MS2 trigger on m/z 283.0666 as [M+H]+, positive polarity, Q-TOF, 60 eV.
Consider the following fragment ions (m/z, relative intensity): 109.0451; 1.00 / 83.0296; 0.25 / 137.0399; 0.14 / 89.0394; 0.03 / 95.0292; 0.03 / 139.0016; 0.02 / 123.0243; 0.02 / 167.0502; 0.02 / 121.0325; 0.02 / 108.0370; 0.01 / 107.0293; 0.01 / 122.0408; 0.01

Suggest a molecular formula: C11H11FN4O2S
Deduced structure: COC(=O)c1cc(F)ccc1CSc1nnc(N)[nH]1
Q: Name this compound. methyl 2-{[(5-amino-4H-1,2,4-triazol-3-yl)sulfanyl]methyl}-5-fluorobenzoate
